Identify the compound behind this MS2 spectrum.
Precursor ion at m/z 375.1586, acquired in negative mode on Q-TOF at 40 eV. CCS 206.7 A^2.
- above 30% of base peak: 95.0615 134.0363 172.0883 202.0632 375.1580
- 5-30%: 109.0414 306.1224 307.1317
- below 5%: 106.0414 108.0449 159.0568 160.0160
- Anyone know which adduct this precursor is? [M-H]-
- What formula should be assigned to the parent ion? C20H19N6O2-
- List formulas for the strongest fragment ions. 307.1317 C16H15N6O-; 202.0632 C10H8N3O2-; 172.0883 C10H10N3-; 134.0363 C6H4N3O-; 95.0615 C5H7N2-
- Ion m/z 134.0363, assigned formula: C6H4N3O-
- Anyone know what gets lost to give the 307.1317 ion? C4H4O
- Molecular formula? C20H20N6O2
- Number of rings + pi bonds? 14
- Structural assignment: Cc1cc(C)n(-c2ccc(C(=O)Nc3ccc(NC(=O)C4CC4)nc3)cn2)n1
